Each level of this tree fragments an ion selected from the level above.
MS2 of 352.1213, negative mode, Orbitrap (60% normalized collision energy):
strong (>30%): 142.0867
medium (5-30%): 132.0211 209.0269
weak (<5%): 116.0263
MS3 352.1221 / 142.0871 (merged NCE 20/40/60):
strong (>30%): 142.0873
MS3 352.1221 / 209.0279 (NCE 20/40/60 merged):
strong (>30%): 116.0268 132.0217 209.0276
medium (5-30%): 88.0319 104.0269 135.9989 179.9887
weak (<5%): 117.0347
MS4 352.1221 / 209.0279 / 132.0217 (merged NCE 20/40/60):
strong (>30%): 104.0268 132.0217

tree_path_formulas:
C17H22NO5S-, minus C10H10O3S gives C7H12NO2-
C17H22NO5S-, minus C7H13NO2 gives C10H9O3S-
Which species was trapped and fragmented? [M-H]-. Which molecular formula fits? C17H23NO5S. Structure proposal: CCS(=O)(=O)c1ccc(CC(=O)NC2(C(=O)O)CCCCC2)cc1.
